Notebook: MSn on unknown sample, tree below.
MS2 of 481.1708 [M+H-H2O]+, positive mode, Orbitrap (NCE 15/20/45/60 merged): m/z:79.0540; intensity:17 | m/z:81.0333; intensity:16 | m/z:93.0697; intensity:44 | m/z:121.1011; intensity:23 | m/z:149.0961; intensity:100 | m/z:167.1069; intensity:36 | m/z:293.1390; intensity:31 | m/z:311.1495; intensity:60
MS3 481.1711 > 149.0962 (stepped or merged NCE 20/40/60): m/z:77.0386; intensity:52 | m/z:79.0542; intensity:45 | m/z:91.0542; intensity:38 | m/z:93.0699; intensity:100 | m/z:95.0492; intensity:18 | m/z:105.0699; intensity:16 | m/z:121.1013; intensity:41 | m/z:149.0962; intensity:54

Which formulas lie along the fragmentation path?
C23H29O11+ -(C13H16O10)-> C10H13O+
Question: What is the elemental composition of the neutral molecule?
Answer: C23H30O12
Question: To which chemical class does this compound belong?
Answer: Phenylpropanoids and polyketides > Tannins > Hydrolyzable tannins
Question: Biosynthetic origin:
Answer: Shikimates and Phenylpropanoids; Phenolic acids (C6-C1)
Question: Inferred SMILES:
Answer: CC(C)(O)C1CC=C(C(=O)OCC2OC(Oc3cc(C(=O)O)cc(O)c3O)C(O)C(O)C2O)CC1
Question: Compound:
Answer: cypellocarpin A
Question: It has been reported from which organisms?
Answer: Eucalyptus globulus, Eucalyptus cypellocarpa, Eucalyptus camaldulensis
